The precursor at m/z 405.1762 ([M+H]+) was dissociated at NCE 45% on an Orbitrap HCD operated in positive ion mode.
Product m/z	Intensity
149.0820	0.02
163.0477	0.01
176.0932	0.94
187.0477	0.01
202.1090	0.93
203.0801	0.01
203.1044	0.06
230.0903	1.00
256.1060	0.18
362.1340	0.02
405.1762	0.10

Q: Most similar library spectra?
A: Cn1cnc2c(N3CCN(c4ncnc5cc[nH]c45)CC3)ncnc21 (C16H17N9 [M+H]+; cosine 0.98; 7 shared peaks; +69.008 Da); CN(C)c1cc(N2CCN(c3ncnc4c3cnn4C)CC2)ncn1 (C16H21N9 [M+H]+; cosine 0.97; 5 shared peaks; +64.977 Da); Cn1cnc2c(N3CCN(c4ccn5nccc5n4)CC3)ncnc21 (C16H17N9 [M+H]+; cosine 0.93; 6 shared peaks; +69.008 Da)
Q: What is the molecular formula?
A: C18H19F3N8
Q: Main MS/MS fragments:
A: 256.1060 C12H13F3N3+, 230.0903 C10H11F3N3+, 202.1090 C10H12N5+, 176.0932 C8H10N5+
Q: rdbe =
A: 12
Q: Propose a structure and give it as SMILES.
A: Cn1cnc2c(N3CCN(c4cc(C(F)(F)F)nc(C5CC5)n4)CC3)ncnc21
